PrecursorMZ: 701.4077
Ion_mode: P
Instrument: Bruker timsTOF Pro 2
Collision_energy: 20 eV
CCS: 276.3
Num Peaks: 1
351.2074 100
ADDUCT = [2M+H]+
FORMULA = C22H26N2O2
